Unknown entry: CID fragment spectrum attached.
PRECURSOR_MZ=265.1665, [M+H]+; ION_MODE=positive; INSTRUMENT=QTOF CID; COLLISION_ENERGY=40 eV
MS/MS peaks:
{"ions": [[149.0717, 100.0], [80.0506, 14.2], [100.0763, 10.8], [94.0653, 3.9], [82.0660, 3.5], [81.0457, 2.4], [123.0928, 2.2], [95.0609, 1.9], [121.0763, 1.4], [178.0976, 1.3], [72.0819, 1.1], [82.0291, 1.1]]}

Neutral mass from [M+H]+: 265.1665 - 1.0073 = 264.1592 Da.
The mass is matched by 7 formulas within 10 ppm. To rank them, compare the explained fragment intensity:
C13H20N4O2 +2.3 ppm, 100%
C10H21FN4O3 -2.1 ppm, 93%
C8H21ClN8 +5.5 ppm, 81%
C11H25N2O3P -4.0 ppm, 15%
C12H25ClN2O2 -4.7 ppm, 9%
Since C13H20N4O2 explains more fragment intensity than any rival, it was chosen (+2.3 ppm, RDBE 6).
Observed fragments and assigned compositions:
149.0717 C8H9N2O+, loss of C5H12N2O
100.0763 C5H10NO+, loss of C8H11N3O
94.0653 C6H8N+, loss of C7H13N3O2
82.0660 C5H8N+, loss of C8H13N3O2
80.0506 C5H6N+, loss of C8H15N3O2
Cleaved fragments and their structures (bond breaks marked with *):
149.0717 *C(=O)c1cc(C2CC2)n(C)n1
100.0763 *CC1CNCCO1
Correct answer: Cn1nc(C(=O)NCC2CNCCO2)cc1C1CC1 with formula C13H20N4O2
